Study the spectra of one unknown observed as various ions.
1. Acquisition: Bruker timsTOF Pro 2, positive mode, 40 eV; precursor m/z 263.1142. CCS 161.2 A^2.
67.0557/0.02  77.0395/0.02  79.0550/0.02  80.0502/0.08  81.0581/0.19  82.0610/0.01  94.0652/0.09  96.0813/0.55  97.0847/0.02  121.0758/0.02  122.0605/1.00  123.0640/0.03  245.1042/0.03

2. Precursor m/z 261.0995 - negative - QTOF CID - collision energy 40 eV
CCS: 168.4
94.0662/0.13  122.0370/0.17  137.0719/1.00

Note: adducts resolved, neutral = 262.1069 from 263.1142 as [M+H]+, 262.1068 from 261.0995 as [M-H]-.
{"formula": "C12H14N4O3", "fragments": "from the [M+H]+ precursor, 122.0605 C7H8NO+, 96.0813 C6H10N+, 94.0652 C6H8N+, 81.0581 C5H7N+, 80.0502 C5H6N+", "smiles": "Cc1ccc(C(=O)Nc2ccn(CC(=O)O)n2)n1C"}
